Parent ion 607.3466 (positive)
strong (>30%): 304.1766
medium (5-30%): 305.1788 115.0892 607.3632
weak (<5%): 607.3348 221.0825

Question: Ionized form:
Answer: [2M+H]+
Question: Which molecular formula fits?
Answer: C15H21N5O2
Question: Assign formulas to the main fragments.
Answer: 304.1766 C15H22N5O2+
Question: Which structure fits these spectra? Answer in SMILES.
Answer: CC(C)(C)n1cc(C#N)cc1NC(=O)NCC1CCC(=O)N1
Question: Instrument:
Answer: Bruker timsTOF Pro 2
Question: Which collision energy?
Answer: 20 eV
Question: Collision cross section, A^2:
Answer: 235.2
